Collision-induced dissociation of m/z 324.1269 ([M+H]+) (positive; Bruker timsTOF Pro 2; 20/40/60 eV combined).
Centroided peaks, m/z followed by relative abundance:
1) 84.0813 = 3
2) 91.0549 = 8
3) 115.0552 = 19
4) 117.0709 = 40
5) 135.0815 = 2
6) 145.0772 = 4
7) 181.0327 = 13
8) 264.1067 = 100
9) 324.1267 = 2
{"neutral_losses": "C2H4O2 (acetic acid) to 264.1067", "formula": "C16H21NO4S", "smiles": "O=C(O)CC1CCCCN1S(=O)(=O)c1ccc2c(c1)CCC2", "name": "2-[1-(2,3-dihydro-1H-indene-5-sulfonyl)piperidin-2-yl]acetic acid"}
